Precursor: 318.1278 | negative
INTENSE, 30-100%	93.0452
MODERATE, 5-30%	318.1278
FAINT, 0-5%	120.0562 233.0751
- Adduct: [M-H]-
- Formula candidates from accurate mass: C16H21N3O2S (-1.2 ppm), C9H21N9S2 (-3.3 ppm), C9H24ClFN5O2P (+3.3 ppm); 23 CHNOPSFCl formulas within 5 ppm
- Which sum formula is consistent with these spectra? C16H21N3O2S
- In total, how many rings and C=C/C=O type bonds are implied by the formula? 8
- Common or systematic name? 5-(2,3,5,6-TETRAMETHYLBENZENESULFONYL)-1H,4H,5H,6H,7H-IMIDAZO[4,5-C]PYRIDINE
- Annotation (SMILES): C1c2[nH]cnc2CCN1S(=O)(=O)c1c(C)c(C)cc(C)c1C
- MS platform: Orbitrap ID-X
- Which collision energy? NCE 20
